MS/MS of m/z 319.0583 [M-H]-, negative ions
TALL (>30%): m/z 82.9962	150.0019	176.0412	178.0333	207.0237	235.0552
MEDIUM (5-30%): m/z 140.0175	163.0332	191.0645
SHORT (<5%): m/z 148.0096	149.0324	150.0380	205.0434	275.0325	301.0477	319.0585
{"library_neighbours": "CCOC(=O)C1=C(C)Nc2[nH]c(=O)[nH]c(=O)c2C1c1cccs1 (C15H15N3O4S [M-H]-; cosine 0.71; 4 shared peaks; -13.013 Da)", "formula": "C15H16N2O2S2", "smiles": "CNC(=O)c1c(NC(=O)c2cccs2)sc2c1CCCC2", "name": "N-methyl-2-(thiophene-2-amido)-4,5,6,7-tetrahydro-1-benzothiophene-3-carboxamide", "instrument": "Bruker timsTOF Pro 2", "collision_energy": "40 eV", "ccs": "174.1"}
